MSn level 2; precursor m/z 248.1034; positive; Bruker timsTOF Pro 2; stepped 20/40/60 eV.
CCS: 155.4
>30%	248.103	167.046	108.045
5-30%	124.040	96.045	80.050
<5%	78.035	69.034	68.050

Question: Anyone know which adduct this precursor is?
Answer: [M+H]+
Question: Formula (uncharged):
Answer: C12H13N3O3
Question: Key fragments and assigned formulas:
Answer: 167.046 C7H7N2O3+, 124.040 C6H6NO2+, 108.045 C6H6NO+, 96.045 C5H6NO+, 80.050 C5H6N+, 78.035 C5H4N+
Question: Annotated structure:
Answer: Cc1[nH]ccc1C(=O)N1CC2C(=O)NC(=O)C2C1
